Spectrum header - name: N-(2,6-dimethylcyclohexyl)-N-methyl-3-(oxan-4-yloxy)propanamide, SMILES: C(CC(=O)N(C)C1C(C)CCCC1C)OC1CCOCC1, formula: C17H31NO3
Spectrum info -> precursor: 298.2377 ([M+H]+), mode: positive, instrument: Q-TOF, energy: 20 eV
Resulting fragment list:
intense (30-100%)	188.1289 [C9H18NO3+] 214.1809 [C12H24NO2+] 226.1811 [C13H24NO2+] 298.2383 [C17H32NO3+]
moderate (5-30%)	86.0605 [C4H8NO+] 104.0715 [C4H10NO2+] 116.0717 [C5H10NO2+] 196.1705 [C12H22NO+]
